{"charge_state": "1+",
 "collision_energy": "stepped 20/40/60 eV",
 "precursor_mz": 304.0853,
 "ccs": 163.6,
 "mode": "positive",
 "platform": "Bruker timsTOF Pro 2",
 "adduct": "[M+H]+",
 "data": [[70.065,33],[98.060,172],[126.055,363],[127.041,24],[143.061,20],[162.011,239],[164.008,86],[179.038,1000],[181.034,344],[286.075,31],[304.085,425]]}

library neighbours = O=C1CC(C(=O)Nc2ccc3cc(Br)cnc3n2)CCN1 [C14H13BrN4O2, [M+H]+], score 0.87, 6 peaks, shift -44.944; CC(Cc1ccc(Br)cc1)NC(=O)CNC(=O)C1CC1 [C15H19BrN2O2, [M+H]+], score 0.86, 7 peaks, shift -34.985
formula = C15H14ClN3O2
smiles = C1(=O)CC(C(=O)Nc2ccc3cccc(Cl)c3n2)CCN1
name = N-(8-chloroquinolin-2-yl)-2-oxopiperidine-4-carboxamide
